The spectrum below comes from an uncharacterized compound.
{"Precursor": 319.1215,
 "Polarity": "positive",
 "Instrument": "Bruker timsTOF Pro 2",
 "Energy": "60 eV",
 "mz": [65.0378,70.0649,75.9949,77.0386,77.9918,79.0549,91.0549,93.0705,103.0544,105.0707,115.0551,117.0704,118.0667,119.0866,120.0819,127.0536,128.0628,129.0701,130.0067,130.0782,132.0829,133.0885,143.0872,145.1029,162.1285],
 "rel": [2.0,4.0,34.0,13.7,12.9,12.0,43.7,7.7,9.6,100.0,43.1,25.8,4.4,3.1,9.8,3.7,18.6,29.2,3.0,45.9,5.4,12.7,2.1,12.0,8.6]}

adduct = [M+H]+
precursor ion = C17H20ClN2O2+
diagnostic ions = 91.0549 = benzyl/tropylium, 77.0386 = phenyl
formula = C17H19ClN2O2
groups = amide, benzene ring, aryl chloride
name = 2-(5-chloro-3-methyl-1,2-oxazol-4-yl)-N-[cyclopropyl(2-methylphenyl)methyl]acetamide
smiles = Cc1ccccc1C(NC(=O)Cc1c(C)noc1Cl)C1CC1
